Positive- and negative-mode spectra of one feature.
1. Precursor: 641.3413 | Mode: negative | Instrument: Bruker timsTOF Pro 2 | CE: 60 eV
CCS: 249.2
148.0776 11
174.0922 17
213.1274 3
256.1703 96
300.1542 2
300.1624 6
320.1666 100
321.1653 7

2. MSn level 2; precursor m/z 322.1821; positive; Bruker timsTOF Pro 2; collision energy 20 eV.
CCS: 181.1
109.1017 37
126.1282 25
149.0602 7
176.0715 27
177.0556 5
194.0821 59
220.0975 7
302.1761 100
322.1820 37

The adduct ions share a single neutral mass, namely 321.1743 from 641.3413 as [2M-H]-; 321.1748 from 322.1821 as [M+H]+.
formula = C18H24FNO3
fragments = from the [2M-H]- precursor, 320.1666 C18H23FNO3-, 256.1703 C17H22NO-, 174.0922 C11H12NO-
name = 4-(2-{[1-(4-fluorocyclohexyl)ethyl]carbamoyl}ethyl)benzoic acid
smiles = CC(NC(=O)CCc1ccc(C(=O)O)cc1)C1CCC(F)CC1
